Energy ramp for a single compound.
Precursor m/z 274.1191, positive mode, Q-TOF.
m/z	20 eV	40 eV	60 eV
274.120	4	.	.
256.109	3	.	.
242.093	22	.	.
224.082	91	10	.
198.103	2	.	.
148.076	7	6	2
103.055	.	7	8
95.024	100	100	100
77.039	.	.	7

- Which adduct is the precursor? [M+H]+
- Formula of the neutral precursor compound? C14H15N3O3
- Any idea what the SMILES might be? COC(=O)CCc1cccc(NC(=O)c2cc[nH]n2)c1
